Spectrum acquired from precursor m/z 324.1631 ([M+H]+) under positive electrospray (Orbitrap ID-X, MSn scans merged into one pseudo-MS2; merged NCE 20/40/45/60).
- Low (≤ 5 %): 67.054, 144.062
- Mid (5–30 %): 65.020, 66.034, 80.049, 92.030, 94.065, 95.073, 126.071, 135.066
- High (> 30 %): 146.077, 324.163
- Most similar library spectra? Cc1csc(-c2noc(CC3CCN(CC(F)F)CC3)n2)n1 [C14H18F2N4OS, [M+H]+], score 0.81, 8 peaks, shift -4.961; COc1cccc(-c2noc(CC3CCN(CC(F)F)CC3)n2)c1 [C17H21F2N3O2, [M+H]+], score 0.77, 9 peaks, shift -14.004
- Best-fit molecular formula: C15H19F2N5O
- Loss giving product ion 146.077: C8H10N4O
- Functional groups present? tertiary amine, piperidine, pyrimidine
- Give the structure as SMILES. Cc1cncnc1-c1noc(CC2CCN(CC(F)F)CC2)n1
